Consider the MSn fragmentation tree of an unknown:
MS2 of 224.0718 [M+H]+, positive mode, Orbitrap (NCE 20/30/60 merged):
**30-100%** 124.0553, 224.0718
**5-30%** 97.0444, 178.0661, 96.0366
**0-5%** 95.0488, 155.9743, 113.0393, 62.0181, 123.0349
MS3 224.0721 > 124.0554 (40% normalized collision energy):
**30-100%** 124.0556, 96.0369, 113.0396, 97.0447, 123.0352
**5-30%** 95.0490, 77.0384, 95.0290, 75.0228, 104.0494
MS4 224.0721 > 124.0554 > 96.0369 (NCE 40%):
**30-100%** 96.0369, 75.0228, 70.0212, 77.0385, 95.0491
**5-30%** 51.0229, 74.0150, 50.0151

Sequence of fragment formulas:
C11H11FNO3+ -(C4H4O3)-> C7H7FN+ -(CH2N)-> C6H5F+
FORMULA	C11H10FNO3
SMILES	O=C(O)C1CC(=O)N(c2cccc(F)c2)C1
NAME	1-(3-fluorophenyl)-5-oxopyrrolidine-3-carboxylic acid
